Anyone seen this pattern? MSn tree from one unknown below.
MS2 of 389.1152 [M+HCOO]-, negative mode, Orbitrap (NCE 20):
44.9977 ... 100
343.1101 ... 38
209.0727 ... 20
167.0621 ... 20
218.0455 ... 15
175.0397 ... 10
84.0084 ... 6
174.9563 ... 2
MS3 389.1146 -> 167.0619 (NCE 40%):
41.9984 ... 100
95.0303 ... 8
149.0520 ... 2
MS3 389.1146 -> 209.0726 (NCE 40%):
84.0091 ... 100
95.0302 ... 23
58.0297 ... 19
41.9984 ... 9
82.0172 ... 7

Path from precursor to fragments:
C19H18FN2O6- -(C6H9FO5)-> C13H9N2O-
MolecularFormula: C18H17FN2O4
Enter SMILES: O=C(NCc1ccc(F)cc1)NCC(O)c1ccc(-c2ccco2)o1
